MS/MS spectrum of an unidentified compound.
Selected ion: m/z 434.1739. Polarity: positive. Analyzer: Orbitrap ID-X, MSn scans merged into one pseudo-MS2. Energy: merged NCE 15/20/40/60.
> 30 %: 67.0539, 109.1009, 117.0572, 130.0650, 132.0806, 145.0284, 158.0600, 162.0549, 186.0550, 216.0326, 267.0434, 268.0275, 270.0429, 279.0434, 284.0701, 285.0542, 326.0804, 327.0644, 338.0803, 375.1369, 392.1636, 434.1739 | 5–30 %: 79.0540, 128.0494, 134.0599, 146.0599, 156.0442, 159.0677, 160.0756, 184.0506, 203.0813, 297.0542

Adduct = [M+H]+
Formula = C21H27N3O5S
Rdbe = 10
Name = N-[4-(3-{[2-(CYCLOHEX-1-EN-1-YL)ETHYL]SULFAMOYL}-4-METHOXYPHENYL)-3-METHYL-1,2-OXAZOL-5-YL]ACETAMIDE
Smiles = COc1ccc(-c2c(C)noc2NC(C)=O)cc1S(=O)(=O)NCCC1=CCCCC1
